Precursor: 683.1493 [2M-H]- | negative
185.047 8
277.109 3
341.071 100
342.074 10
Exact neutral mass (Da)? 342.0787
Empirical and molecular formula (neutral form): C16H14N4O3S
Which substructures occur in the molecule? amide; sulfone; benzene ring
Structure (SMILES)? c1(-c2nnc[nH]2)cccc(NC(=O)c2cccc(S(C)(=O)=O)c2)c1
Instrument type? Bruker timsTOF Pro 2
Collision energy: stepped 20/40/60 eV
Collision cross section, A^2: 249.7
